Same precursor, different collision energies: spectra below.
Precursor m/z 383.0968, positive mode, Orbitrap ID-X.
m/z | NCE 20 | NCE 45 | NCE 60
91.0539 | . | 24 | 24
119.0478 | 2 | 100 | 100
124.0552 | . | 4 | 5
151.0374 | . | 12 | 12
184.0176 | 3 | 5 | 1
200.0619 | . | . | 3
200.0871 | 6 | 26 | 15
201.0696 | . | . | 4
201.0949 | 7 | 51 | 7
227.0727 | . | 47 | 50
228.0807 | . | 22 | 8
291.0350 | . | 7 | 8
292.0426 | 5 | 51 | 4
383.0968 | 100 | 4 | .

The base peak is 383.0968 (C19H16FN4O2S+) when the collision energy is low and 119.0478 (C6H5N3+) when it is high.
Which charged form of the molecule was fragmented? [M+H]+
Molecular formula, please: C19H15FN4O2S
What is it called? N-BENZYL-N-(3-FLUOROPHENYL)-[1,2,4]TRIAZOLO[4,3-A]PYRIDINE-6-SULFONAMIDE
Please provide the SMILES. O=S(=O)(c1ccc2nncn2c1)N(Cc1ccccc1)c1cccc(F)c1
